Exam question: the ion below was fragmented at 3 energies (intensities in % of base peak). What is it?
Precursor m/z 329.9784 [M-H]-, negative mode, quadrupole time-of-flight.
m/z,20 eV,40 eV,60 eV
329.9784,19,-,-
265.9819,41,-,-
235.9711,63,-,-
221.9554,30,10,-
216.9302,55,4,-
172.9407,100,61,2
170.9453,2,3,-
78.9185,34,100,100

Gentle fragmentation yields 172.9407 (C6H3BrF-) as the main ion, while stronger fragmentation makes 78.9185 (Br-) the main ion.
1. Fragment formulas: 265.9819 C11H9BrNO2-, 235.9711 C10H7BrNO-, 221.9554 C9H5BrNO-, 172.9407 C6H3BrF-, 78.9185 Br-
2. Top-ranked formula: C12H11BrFNO4
3. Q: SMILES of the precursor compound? O=C(O)C1COCCN1C(=O)c1cc(Br)ccc1F
